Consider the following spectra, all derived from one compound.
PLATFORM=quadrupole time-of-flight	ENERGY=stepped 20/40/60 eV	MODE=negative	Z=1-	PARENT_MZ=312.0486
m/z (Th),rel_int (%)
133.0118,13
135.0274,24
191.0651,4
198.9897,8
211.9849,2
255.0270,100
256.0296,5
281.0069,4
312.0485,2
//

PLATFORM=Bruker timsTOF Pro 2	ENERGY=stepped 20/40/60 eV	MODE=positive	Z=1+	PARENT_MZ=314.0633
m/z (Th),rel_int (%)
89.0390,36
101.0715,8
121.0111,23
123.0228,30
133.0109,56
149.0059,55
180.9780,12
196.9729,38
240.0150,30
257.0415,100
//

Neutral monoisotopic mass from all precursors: 313.0559 from 312.0486 as [M-H]-, 313.0560 from 314.0633 as [M+H]+.
Formula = C12H15N3O3S2
Fragments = from the [M-H]- precursor, 281.0069 C11H9N2O3S2-; 255.0270 C10H11N2O2S2-; 198.9897 C8H7O2S2-; 135.0274 C8H7S-; 133.0118 C8H5S-
Smiles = CNC(=O)NCCNS(=O)(=O)c1csc2ccccc12
